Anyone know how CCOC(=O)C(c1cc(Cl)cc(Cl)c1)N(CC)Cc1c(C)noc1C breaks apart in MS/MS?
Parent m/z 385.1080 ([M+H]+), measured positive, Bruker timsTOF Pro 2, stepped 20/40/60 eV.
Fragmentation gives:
strong (>30%): 68.050 [C4H6N+] 110.061 [C6H8NO+]
medium (5-30%): 202.019 [C9H10Cl2N+] 276.055 [C12H16Cl2NO2+]
